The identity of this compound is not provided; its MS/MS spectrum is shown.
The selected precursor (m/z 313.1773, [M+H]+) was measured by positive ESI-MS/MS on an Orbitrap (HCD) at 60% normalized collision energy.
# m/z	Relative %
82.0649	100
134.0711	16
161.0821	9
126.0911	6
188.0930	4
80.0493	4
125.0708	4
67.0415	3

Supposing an [M+H]+ ion, M works out to 313.1773 - 1.0073 = 312.1700 Da.
Candidates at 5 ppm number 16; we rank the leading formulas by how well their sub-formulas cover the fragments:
C16H20N6O +0.5 ppm, 100%
C13H21FN6O2 -3.1 ppm, 97%
C14H25N4O2P -4.8 ppm, 97%
C15H24N2O5 +4.8 ppm, 80%
Result: C16H20N6O (+0.5 ppm, RDBE 10). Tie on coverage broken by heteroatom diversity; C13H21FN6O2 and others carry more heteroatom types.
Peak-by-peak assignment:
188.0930 C9H10N5+, loss of C7H11NO
134.0711 C7H8N3+, loss of C9H13N3O
125.0708 C6H9N2O+, loss of C10H12N4
82.0649 C5H8N+, loss of C11H13N5O
Parts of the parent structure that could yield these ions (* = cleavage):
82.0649 *CC1CCNC1
The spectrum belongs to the C16H20N6O compound Cc1cc(C)n2ncc(-c3noc(CCC4CCNC4)n3)c2n1.
